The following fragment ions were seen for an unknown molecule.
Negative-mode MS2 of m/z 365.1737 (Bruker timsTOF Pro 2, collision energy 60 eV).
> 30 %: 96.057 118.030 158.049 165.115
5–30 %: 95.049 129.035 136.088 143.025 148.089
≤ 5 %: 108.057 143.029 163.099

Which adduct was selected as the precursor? [M-H]-
Identify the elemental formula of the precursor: C19H21N6O2-
MS2 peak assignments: 165.115 C8H13N4-; 148.089 C8H10N3-; 136.088 C7H10N3-; 96.057 C4H6N3-; 95.049 C6H7O-
Can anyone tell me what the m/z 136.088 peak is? C7H10N3-
What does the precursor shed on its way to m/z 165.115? C11H8N2O2
Neutral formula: C19H22N6O2
Which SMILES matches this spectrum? COc1ccc(-c2cc(C(=O)N3CCCC(c4n[nH]c(C)n4)C3)[nH]n2)cc1
